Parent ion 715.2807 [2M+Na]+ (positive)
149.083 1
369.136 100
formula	C17H22N4O2S
smiles	Cc1nc(SCC(=O)N2CCCC(C(N)=O)C2)c(C#N)c(C)c1C
instrument	Bruker timsTOF Pro 2
collision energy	60 eV
ccs	250.4
